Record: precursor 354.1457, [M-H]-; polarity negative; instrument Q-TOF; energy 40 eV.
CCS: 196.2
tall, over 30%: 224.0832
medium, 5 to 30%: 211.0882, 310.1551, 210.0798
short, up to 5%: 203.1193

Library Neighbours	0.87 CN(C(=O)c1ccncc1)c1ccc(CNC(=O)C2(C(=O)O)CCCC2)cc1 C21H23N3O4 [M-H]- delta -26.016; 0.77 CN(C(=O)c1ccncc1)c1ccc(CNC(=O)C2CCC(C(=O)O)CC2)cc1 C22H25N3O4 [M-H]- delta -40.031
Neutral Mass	355.1532
Candidate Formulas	C19H21N3O4 (-0.6 ppm), C11H22FN5O7 (+7.5 ppm), C13H27FN3O3PS (+9.9 ppm); 61 CHNOPSFCl formulas within 10 ppm
Formula	C19H21N3O4
Fragments	310.1551 C18H20N3O2-, 224.0832 C13H10N3O-, 211.0882 C13H11N2O-
Smiles	CN(C(=O)c1ccncc1)c1ccc(CNC(=O)C(C)(C)C(=O)O)cc1
Name	2,2-dimethyl-2-({[4-(N-methylpyridine-4-amido)phenyl]methyl}carbamoyl)acetic acid
